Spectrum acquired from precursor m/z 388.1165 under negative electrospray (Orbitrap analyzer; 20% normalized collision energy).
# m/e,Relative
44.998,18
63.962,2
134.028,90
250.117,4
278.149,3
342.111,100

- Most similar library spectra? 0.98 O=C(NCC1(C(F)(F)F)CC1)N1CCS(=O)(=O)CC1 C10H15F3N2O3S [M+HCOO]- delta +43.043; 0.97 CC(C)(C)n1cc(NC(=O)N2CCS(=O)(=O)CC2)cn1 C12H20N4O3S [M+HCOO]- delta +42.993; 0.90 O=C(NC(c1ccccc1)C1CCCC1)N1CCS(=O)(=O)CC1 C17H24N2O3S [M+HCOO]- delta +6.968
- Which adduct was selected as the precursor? [M+HCOO]-
- Exact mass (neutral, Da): 343.1177
- MolecularFormula: C12H20F3N3O3S
- Annotated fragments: 342.111 C12H19F3N3O3S-, 250.117 C10H15F3N3O-, 134.028 C4H8NO2S-
- Determine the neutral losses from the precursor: CH2O2 (formic acid from the adduct) to 342.111
- Write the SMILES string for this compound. O=C(NCC1CCN(CC(F)(F)F)C1)N1CCS(=O)(=O)CC1
